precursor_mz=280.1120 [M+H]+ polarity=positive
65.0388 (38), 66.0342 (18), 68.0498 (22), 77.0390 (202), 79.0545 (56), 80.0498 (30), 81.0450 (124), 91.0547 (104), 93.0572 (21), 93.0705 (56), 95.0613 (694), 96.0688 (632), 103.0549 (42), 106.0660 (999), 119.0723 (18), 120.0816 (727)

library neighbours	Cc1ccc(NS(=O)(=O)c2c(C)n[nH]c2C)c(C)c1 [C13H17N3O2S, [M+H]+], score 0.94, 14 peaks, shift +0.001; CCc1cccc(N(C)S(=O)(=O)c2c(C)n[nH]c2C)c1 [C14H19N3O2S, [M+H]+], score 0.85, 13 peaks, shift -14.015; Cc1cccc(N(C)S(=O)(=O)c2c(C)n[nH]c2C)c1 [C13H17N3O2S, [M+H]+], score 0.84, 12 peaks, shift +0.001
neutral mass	279.1041
candidate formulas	C13H17N3O2S (+2.1 ppm), C10H16ClF2N5 (-5.4 ppm), C8H17F4N3OS (+6.7 ppm), C15H15F2NO2 (-8.5 ppm), C6H17F3N5O2P (-8.9 ppm); 23 CHNOPSFCl formulas within 10 ppm
formula	C13H17N3O2S
smiles	Cc1ccc(NS(=O)(=O)c2c(C)n[nH]c2C)cc1C
instrument	Bruker timsTOF Pro 2
collision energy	60 eV
ccs	166.4
